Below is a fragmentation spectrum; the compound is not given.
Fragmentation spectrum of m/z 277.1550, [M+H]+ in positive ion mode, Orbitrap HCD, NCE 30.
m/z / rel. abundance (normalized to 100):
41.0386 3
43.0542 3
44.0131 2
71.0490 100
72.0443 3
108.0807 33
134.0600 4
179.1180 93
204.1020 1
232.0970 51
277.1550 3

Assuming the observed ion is [M+H]+, M is 277.1550 - 1.0073 = 276.1477 Da.
Note: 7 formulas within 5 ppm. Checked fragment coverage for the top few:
C15H20N2O3 +1.2 ppm, 100%
C8H20N8OS -1.3 ppm, 66%
C12H21FN2O4 -2.9 ppm, 49%
C9H21N6O2P +4.9 ppm, 81%
Fragments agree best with C15H20N2O3, which has 7 rings plus double bonds and a +1.2 ppm error.
Diagnostic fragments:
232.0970 C13H14NO3+, loss of dimethylamine or ethylamine (C2H7N)
179.1180 C10H15N2O+, loss of C5H6O2
134.0600 C8H8NO+, loss of C7H13NO2
108.0807 C7H10N+, loss of C8H11NO3
71.0490 C4H7O+, loss of C11H14N2O2
Suggested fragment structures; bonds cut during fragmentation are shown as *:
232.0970 *C(=O)c1ccc(C)c(NC(=O)C2CCCO2)c1
179.1180 *Nc1cc(C(=O)NCC)ccc1C
108.0807 *Nc1cc(*)ccc1C
71.0490 *C1CCCO1
Output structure CCNC(=O)c1ccc(C)c(NC(=O)C2CCCO2)c1, formula C15H20N2O3.
